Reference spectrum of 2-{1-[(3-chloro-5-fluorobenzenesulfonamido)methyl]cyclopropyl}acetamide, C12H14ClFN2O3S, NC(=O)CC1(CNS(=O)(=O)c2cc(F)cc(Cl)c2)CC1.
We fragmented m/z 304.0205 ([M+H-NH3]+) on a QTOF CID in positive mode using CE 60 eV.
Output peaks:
strong (>30%): 108.984 128.991
medium (5-30%): 74.015 93.014 94.022 156.996
weak (<5%): 95.029
Collision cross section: 160.1
